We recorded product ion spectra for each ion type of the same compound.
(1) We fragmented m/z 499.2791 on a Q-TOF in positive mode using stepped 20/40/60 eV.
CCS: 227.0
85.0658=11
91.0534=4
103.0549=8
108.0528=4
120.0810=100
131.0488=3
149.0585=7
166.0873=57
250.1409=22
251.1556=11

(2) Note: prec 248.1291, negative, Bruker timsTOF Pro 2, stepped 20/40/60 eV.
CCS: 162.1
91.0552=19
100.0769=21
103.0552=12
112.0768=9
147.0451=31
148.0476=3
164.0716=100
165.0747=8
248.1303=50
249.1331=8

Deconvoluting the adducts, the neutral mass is 249.1359 from 499.2791 as [2M+H]+; 249.1364 from 248.1291 as [M-H]-.
FORMULA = C14H19NO3
FRAGMENTS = from the [M-H]- precursor, 164.0716 C9H10NO2-; 147.0451 C9H7O2-; 103.0552 C8H7-; 100.0769 C5H10NO-; 91.0552 C7H7-
SMILES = CCCCC(=O)NC(Cc1ccccc1)C(=O)O
